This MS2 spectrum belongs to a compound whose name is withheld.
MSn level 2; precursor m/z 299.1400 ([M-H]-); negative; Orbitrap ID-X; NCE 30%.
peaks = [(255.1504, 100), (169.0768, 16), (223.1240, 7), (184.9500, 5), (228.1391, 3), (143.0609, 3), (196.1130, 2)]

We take [M-H]-, so the intact neutral weighs 299.1400 + 1.0073 = 300.1473 Da.
At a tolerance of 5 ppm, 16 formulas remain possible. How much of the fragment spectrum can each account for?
C17H20N2O3 -0.4 ppm, 97%
C8H22FN6O3P -0.8 ppm, 97%
C9H22ClFN6O2 -1.3 ppm, 76%
C10H26ClN4O2P -3.0 ppm, 76%
Tied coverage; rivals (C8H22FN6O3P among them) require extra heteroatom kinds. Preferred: C17H20N2O3, -0.4 ppm, RDBE 9.
Going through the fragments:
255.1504 C16H19N2O-, loss of carbon dioxide (CO2)
223.1240 C15H15N2-, loss of C2H4O3
169.0768 C11H9N2-, loss of C6H10O3
Observed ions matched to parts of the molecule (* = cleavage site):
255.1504 *C1(n2cc(-c3ccccc3)cn2)CCC(OC)CC1
223.1240 *C1CCC(*)(n2cc(-c3ccccc3)cn2)CC1
Result: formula C17H20N2O3, SMILES COC1CCC(C(=O)O)(n2cc(-c3ccccc3)cn2)CC1
